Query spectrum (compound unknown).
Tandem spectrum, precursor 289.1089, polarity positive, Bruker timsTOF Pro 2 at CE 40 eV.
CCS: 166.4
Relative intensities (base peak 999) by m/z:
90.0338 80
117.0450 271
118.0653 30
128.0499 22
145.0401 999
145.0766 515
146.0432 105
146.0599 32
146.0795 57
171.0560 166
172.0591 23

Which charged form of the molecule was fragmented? [M+H]+
Top-ranked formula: C17H12N4O
Moieties: amide, benzene ring, pyridine, pyrazole
Structure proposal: [nH]1ncc2cccc(C(=O)Nc3cnc4ccccc4c3)c12
